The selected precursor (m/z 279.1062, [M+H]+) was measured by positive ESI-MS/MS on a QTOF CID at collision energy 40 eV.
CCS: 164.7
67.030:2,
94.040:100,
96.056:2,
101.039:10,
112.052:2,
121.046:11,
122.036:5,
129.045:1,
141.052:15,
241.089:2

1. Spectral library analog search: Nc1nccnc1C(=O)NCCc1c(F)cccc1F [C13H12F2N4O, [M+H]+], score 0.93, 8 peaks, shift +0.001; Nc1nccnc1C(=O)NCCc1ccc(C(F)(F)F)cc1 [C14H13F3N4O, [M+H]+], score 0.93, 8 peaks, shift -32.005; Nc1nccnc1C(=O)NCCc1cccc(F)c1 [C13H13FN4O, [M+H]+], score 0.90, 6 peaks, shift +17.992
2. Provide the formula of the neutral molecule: C13H12F2N4O
3. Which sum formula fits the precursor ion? C13H13F2N4O+
4. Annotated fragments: 141.052 C8H7F2+, 122.036 C5H4N3O+, 101.039 C8H5+, 94.040 C4H4N3+
5. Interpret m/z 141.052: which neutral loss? C5H6N4O
6. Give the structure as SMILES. Nc1nccnc1C(=O)NCCc1cc(F)cc(F)c1
7. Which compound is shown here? 3-amino-N-[2-(3,5-difluorophenyl)ethyl]pyrazine-2-carboxamide
